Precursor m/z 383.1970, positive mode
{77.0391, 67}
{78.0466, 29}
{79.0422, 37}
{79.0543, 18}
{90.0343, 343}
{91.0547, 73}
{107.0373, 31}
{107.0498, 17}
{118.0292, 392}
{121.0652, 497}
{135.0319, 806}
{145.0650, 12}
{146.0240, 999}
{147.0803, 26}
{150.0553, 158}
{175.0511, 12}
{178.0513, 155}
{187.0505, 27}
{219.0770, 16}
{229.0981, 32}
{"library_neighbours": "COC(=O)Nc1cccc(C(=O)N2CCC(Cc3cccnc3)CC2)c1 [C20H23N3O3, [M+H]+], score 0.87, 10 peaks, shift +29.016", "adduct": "[M+H]+", "neutral_mass": "382.1893", "formula": "C22H26N2O4", "name": "methyl N-(3-{4-[(4-methoxyphenyl)methyl]piperidine-1-carbonyl}phenyl)carbamate", "smiles": "c1ccc(C(=O)N2CCC(Cc3ccc(OC)cc3)CC2)cc1NC(=O)OC", "instrument": "Bruker timsTOF Pro 2", "collision_energy": "60 eV", "ccs": "200.7"}
